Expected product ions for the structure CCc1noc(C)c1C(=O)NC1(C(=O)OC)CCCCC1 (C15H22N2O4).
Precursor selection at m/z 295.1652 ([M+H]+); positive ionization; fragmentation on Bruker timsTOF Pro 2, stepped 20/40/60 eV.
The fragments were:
68.014, 35% / 96.045, 43% / 98.097, 6% / 138.056, 100% / 235.145, 73% / 263.139, 8% / 295.166, 3%
Collision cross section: 166.2
